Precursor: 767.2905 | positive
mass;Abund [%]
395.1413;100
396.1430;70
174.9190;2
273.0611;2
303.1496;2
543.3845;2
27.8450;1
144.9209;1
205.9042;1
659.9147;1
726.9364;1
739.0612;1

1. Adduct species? [2M+Na]+
2. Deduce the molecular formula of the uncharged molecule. C18H18F2N6O
3. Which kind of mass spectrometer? Bruker timsTOF Pro 2
4. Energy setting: 20 eV
5. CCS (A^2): 265.2
